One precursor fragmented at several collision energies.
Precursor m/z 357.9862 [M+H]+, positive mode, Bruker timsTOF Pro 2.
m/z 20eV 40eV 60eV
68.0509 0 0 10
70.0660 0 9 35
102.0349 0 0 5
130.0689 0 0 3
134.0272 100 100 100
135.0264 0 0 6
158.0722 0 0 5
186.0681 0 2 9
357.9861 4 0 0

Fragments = 134.0272 C4H8NO2S+; 70.0660 C4H8N+
Formula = C12H12BrN3O3S
Smiles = O=S1(=O)CCCN1Cc1nc(-c2ccccc2Br)no1
